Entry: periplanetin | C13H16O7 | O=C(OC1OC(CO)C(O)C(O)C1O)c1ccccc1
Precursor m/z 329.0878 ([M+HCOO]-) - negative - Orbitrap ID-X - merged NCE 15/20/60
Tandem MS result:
121.029 [100.0] = C7H5O2-
44.998 [88.5] = CHO2-
283.081 [16.5] = C13H15O7-
207.051 [7.9] = C7H11O7-
329.086 [4.0]
